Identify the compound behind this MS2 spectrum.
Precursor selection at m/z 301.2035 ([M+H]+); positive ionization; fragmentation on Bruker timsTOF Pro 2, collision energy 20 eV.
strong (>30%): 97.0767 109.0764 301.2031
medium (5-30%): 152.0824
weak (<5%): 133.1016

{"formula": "C17H24N4O", "smiles": "Cc1c(CNC(=O)NCc2cccc(C(C)C)c2)cnn1C"}
